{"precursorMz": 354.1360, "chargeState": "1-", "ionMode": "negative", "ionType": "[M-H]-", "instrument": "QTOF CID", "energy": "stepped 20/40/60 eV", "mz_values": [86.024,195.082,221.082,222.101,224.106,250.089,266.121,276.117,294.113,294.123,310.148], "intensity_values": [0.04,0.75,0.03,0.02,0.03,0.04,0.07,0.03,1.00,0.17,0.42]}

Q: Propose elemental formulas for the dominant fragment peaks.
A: 310.148 C19H20NO3-; 294.113 C18H16NO3-; 266.121 C17H16NO2-; 195.082 C14H11O-; 86.024 C3H4NO2-
Q: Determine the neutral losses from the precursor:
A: CO2 (carbon dioxide) to 310.148
Q: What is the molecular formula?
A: C20H21NO5
Q: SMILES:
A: COC(C)(C(=O)O)C(=O)NCc1ccc(-c2ccc3c(c2)CCO3)cc1
